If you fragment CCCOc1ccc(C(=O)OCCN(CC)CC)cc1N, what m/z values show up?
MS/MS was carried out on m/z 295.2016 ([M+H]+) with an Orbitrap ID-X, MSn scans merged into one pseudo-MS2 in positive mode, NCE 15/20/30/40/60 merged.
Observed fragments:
[295.2013,68] C16H27N2O3+, [222.1123,39] C12H16NO3+, [180.0655,21] C9H10NO3+, [178.0862,43] C10H12NO2+, [136.0391,71] C7H6NO2+, [126.0548,20] C6H8NO2+, [108.0442,13] C6H6NO+, [100.1119,100] C6H14N+, [80.0493,38] C5H6N+, [72.0805,24] C4H10N+, [53.0385,16] C4H5+, [44.0494,37] C2H6N+
